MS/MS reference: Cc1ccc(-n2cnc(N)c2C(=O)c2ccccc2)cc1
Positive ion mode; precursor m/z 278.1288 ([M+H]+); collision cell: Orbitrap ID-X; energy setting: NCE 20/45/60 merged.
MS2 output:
s, over 30%: m/z 105.033 278.129
m, 5 to 30%: m/z 77.038 95.049 118.065 145.076 200.082 261.102
w, up to 5%: m/z 91.054 93.070 106.065 116.049 155.060
